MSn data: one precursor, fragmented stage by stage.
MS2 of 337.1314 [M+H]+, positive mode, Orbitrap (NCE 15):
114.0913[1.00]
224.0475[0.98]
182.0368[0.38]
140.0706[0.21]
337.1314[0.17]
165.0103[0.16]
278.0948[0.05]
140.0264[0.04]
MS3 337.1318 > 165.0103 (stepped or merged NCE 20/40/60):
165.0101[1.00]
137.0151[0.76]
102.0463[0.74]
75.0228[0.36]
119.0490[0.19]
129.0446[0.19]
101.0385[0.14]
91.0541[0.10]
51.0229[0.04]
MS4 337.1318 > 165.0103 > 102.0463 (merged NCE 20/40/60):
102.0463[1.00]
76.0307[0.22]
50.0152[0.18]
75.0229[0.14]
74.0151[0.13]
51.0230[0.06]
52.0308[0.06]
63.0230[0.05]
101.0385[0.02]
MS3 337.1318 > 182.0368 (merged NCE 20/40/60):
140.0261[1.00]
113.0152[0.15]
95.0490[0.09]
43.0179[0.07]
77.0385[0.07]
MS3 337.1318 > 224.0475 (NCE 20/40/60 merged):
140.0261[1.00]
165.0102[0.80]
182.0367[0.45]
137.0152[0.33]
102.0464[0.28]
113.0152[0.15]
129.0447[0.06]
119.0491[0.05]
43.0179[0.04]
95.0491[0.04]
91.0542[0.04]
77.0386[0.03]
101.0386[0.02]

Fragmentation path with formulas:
C17H22ClN2O3+ -(C8H16N2O2)-> C9H6ClO+ -(CClO)-> C8H6+
C17H22ClN2O3+ -(C8H13NO2)-> C9H9ClNO+
C17H22ClN2O3+ -(C6H11NO)-> C11H11ClNO2+
Empirical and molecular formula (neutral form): C17H21ClN2O3
Structure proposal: C(CC(=O)N1CCOCC12CC2)(NC(C)=O)c1ccc(Cl)cc1
